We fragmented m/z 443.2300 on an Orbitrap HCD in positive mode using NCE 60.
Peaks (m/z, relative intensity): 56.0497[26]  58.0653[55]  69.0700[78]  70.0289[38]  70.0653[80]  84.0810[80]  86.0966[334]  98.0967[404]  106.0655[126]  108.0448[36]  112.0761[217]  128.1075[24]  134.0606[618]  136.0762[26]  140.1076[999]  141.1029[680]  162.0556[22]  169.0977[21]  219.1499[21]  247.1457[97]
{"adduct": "[M+H]+", "diagnostic_ions": "84.0810 = tetrahydropyridinium (piperidine type)", "formula": "C23H30N4O5", "smiles": "CCC1(CC)NC(=O)N(CC(=O)N2CC(C(=O)N3CCCCC3)Oc3ccccc32)C1=O"}
